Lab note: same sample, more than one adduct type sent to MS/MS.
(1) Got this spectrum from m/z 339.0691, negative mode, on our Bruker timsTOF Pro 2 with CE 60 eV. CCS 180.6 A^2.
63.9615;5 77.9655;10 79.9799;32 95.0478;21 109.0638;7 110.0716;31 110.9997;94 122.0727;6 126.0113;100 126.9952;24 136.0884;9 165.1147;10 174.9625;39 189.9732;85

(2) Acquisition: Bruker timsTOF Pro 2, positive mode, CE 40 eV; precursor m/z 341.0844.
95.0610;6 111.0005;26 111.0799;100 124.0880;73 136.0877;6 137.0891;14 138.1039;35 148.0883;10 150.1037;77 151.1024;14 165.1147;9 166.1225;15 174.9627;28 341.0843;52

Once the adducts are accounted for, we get 340.0764 from 339.0691 as [M-H]-; 340.0771 from 341.0844 as [M+H]+.
1. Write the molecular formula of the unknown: C14H17ClN4O2S
2. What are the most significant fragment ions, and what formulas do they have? from the [M-H]- precursor, 189.9732 C6H5ClNO2S-; 174.9625 C6H4ClO2S-; 110.9997 C6H4Cl-; 110.0716 C5H8N3-; 79.9799 H2NO2S-
3. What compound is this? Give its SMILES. CCc1nc2n(n1)CC(NS(=O)(=O)c1ccc(Cl)cc1)CC2
